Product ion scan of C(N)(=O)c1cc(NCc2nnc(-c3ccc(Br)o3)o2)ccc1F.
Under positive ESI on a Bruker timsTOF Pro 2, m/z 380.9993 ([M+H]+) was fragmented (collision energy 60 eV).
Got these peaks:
mass/charge abundance
76.019 6
83.029 5
95.029 19
96.037 7
97.044 10
102.034 8
104.050 5
110.040 13
116.934 23
122.040 56
124.057 42
131.946 8
142.950 13
143.945 9
149.052 29
150.036 56
167.062 58
170.945 14
172.923 100
214.943 7
CCS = 176.7
